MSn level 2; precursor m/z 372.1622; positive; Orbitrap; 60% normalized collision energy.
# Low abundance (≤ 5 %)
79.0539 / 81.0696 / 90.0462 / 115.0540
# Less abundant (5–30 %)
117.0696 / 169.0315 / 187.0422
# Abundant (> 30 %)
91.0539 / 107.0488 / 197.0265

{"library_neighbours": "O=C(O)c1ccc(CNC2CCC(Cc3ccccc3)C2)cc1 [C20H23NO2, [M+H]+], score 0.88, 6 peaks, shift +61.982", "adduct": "[M+H]+", "candidate_formulas": "C13H21N7O6 (-1.1 ppm), C21H25NO3S (-1.6 ppm), C15H31Cl2N3OS (-4.2 ppm); 37 CHNOPSFCl formulas within 5 ppm", "formula": "C21H25NO3S", "diagnostic_ions": "91.0539 = benzyl/tropylium", "smiles": "Cc1ccc(S(C)(=O)=O)cc1C(=O)N1CCCCC1Cc1ccccc1"}
